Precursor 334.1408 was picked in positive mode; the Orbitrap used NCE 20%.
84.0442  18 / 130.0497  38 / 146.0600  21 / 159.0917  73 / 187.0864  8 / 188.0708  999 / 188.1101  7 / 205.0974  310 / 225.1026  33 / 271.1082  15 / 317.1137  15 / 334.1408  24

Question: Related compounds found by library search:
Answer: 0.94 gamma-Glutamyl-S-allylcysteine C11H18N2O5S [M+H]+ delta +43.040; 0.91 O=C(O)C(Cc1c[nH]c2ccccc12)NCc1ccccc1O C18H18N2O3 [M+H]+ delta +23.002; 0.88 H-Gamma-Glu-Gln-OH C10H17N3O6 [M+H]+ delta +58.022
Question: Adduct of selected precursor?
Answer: [M+H]+
Question: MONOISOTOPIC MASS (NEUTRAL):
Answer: 333.1325
Question: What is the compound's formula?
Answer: C16H19N3O5
Question: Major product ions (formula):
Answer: 205.0974 C11H13N2O2+, 188.0708 C11H10NO2+, 159.0917 C10H11N2+
Question: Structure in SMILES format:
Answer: NC(CCC(=O)NC(Cc1c[nH]c2ccccc12)C(=O)O)C(=O)O
Question: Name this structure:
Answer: Bestim
